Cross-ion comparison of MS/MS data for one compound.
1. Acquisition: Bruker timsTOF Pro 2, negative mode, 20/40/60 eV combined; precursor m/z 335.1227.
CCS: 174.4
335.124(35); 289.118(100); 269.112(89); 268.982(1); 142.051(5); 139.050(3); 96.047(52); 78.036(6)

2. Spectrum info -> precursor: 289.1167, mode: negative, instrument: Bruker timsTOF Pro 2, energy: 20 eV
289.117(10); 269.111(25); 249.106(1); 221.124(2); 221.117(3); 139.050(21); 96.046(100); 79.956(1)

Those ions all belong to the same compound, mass 290.1245 from 335.1227 as [M+HCOO]-; 290.1240 from 289.1167 as [M-H]-.
{"formula": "C13H17F3N2O2", "fragments": "from the [M+HCOO]- precursor, 289.118 C13H16F3N2O2-; 139.050 C4H6F3N2-", "smiles": "c1(CNC(=O)NC2CCCC(C(F)(F)F)C2)ccco1"}
